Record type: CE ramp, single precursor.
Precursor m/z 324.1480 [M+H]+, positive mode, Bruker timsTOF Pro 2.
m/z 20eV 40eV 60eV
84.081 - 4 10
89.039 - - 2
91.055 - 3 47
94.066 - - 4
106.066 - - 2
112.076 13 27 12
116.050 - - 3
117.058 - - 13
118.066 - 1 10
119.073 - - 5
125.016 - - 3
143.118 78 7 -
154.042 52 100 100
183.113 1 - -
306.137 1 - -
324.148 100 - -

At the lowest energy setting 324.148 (C16H23ClN3O2+) is the base peak; at the highest, 154.042 (C8H9ClN+) is.
Elemental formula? C16H22ClN3O2. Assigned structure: C(=O)(CNc1c(C)cccc1Cl)N1CCC(C(=O)NC)CC1.
